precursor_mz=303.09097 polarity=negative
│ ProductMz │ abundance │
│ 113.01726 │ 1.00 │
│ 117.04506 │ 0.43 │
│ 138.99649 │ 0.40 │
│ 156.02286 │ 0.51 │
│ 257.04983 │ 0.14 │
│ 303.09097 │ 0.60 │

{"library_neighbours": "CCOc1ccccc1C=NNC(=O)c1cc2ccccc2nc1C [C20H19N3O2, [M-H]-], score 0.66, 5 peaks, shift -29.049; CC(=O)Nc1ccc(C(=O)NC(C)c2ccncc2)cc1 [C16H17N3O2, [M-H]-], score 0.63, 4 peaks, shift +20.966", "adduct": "[M-H]-", "candidate_formulas": "C7H19ClFN6O2P (+0.9 ppm), C11H22F2O3S2 (+1.3 ppm), C11H20ClF3N2S (-1.8 ppm), C14H16N4O2S (-3.8 ppm); 24 CHNOPSFCl formulas within 5 ppm", "formula": "C14H16N4O2S", "precursor_ion": "C14H15N4O2S-", "rdbe": "9", "smiles": "CCOc1ccccc1C=NNC(=O)c1sc(N)nc1C", "instrument": "Orbitrap ID-X", "collision_energy": "20% (normalized)"}
